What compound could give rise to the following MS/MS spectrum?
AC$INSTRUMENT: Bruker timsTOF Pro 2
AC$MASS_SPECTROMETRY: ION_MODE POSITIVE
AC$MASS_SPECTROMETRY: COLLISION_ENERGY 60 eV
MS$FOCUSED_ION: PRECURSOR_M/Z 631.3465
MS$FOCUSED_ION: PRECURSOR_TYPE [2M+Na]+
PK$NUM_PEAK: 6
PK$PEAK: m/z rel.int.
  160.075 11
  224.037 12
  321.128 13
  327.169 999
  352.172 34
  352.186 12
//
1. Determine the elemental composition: C17H24N2O3
2. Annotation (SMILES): NC1CCCN(C(=O)CCc2ccc3c(c2)OCCCO3)C1
3. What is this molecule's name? 1-(3-aminopiperidin-1-yl)-3-(3,4-dihydro-2H-1,5-benzodioxepin-7-yl)propan-1-one
